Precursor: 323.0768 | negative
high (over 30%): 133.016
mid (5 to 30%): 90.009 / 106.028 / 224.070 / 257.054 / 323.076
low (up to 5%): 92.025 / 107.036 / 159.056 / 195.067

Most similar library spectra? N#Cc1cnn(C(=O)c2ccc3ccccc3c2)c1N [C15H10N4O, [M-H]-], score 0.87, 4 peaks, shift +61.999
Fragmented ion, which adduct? [M-H]-
Neutral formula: C14H11F3N4O2
What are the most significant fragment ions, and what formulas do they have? 133.016 C5HN4O-, 107.036 C4H3N4-, 92.025 C4H2N3-, 90.009 C4N3-
Which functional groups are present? nitrile; benzene ring; pyrazole; trifluoromethyl
Proposed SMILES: N#Cc1cnn(C(=O)c2ccc(COCC(F)(F)F)cc2)c1N
Which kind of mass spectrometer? Bruker timsTOF Pro 2
Energy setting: 40 eV
Collision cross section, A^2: 173.4
